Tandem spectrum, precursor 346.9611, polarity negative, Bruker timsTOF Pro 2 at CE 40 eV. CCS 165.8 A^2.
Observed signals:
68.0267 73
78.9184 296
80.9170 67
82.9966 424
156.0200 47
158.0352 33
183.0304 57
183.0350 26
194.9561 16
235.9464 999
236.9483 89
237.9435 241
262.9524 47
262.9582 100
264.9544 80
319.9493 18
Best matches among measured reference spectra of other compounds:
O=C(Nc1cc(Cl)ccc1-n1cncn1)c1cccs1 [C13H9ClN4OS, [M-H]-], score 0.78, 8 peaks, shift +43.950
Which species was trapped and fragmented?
[M-H]-
What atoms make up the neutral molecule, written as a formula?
C13H9BrN4OS
Main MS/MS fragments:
262.9582 C9H4BrN4O-; 82.9966 C4H3S-; 78.9184 Br-
Assign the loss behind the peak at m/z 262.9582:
C4H4S
Identify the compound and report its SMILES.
O=C(Nc1cc(Br)ccc1-n1cncn1)c1cccs1
